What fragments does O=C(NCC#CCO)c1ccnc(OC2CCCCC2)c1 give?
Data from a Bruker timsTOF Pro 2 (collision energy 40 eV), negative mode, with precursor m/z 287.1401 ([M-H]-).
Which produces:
Ion m/z	height
147.0315	1000
119.0365	843
219.1136	362
176.1096	287
257.1287	225
118.0304	207
174.0407	172
175.0512	144
93.0204	126
CCS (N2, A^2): 185.3
